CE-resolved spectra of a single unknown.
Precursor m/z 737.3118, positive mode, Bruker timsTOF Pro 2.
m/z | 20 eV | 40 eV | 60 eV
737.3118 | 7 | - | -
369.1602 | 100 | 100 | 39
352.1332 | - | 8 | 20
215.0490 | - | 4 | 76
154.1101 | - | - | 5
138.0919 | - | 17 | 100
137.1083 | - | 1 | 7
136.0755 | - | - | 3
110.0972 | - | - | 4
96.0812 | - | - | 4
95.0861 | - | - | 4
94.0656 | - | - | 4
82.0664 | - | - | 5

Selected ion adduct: [2M+H]+. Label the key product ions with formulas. 138.0919 C8H12NO+. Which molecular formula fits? C16H24N4O4S. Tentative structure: O=C1CCC(NS(=O)(=O)c2cnn(C3CCOCC3)c2)C2(CCC2)N1. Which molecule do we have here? 1-(oxan-4-yl)-N-{6-oxo-5-azaspiro[3.5]nonan-9-yl}-1H-pyrazole-4-sulfonamide.
